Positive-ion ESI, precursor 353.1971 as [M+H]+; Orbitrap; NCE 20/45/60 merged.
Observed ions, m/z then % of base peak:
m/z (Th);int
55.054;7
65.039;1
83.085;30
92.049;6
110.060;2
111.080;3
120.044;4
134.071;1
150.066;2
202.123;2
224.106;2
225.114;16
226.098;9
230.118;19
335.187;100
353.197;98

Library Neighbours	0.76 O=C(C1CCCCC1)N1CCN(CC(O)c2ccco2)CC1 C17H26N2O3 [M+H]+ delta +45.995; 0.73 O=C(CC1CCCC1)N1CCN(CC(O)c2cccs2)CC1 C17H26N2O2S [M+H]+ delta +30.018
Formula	C20H24N4O2
Fragments	335.187 C20H23N4O+; 230.118 C14H16NO2+; 83.085 C6H11+
Smiles	c1c(NC(=O)C2CCCCC2)cccc1C(=O)Nc1cc2n(n1)CCC2
